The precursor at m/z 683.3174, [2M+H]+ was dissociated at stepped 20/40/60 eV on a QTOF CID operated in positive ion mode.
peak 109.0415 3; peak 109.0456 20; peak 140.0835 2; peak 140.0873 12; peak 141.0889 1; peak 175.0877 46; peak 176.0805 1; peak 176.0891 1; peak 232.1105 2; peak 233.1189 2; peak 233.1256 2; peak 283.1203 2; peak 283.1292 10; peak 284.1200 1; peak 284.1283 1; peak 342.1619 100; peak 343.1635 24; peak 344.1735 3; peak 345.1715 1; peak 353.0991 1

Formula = C19H20FN3O2
Precursor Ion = C38H41F2N6O4+
Fragments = 140.0873 C8H11FN+
Rdbe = 11
Groups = amide; lactam; aniline nitrogen; benzene ring; aryl fluoride
Smiles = CN(Cc1ccc(F)cc1)C(=O)CNc1ccc2c(c1)NC(=O)CC2
